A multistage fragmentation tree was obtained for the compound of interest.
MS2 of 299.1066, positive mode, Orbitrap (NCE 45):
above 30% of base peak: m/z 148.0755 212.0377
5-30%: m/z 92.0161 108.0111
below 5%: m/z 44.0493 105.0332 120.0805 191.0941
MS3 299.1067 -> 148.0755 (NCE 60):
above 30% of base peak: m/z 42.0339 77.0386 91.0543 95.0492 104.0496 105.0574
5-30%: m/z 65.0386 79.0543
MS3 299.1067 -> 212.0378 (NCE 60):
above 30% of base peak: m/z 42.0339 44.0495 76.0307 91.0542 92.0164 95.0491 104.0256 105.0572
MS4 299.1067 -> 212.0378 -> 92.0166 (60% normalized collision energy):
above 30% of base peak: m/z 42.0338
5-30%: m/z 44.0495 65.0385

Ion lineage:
C13H19N2O4S+ -(C4H9NO3S)-> C9H10NO+
C13H19N2O4S+ -(C4H9NO)-> C9H10NO3S+ -(C7H4O2)-> C2H6NOS+
1. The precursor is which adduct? [M+H]+
2. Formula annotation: C13H18N2O4S
3. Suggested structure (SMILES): CN(C)S(=O)(=O)c1ccc(C(=O)N2CC(CO)C2)cc1
